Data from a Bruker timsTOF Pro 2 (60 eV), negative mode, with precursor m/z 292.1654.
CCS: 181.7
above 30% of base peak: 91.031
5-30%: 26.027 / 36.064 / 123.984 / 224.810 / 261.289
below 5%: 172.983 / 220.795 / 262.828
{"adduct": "[M-H]-", "formula": "C15H23N3O3", "fragments": "91.031 C5H3N2-", "smiles": "CC(C)(CNC(=O)c1cc(C(N)=O)c[nH]1)C1(O)CCCC1"}
